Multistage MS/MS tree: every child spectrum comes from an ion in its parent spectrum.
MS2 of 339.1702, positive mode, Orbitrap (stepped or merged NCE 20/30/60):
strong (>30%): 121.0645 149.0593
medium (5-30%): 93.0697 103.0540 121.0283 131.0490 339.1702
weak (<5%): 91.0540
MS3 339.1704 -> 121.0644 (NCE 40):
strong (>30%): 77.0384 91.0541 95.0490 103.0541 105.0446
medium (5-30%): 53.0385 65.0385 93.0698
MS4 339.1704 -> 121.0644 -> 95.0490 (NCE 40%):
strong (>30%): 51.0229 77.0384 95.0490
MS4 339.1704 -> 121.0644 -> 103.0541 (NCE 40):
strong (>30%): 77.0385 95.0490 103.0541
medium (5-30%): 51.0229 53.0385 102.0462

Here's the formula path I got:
C20H23N2O3+ -(C12H14N2O2)-> C8H9O+ -(C2H2)-> C6H7O+
C20H23N2O3+ -(C12H14N2O2)-> C8H9O+ -(H2O)-> C8H7+
1. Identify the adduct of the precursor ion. [M+H]+
2. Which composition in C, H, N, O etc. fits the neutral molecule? C20H22N2O3
3. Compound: 2-ethoxy-N-[4-methyl-3-(2-oxopyrrolidin-1-yl)phenyl]benzamide
4. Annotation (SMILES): CCOc1ccccc1C(=O)Nc1ccc(C)c(N2CCCC2=O)c1
